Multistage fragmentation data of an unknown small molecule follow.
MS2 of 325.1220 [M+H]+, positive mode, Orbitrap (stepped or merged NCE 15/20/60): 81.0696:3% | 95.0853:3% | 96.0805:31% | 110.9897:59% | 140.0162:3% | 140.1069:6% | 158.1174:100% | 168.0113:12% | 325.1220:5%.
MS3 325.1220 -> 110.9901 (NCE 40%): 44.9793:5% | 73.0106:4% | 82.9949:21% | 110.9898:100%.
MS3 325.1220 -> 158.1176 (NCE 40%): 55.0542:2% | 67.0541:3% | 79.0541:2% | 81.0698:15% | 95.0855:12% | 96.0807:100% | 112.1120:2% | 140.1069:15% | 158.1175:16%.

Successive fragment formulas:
C15H21N2O4S+ -(C10H18N2O3)-> C5H3OS+
C15H21N2O4S+ -(C7H5NO2S)-> C8H16NO2+
Question: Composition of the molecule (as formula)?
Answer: C15H20N2O4S
Question: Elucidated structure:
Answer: O=C(O)CCC1CCCN(C(=O)CNC(=O)c2cccs2)C1
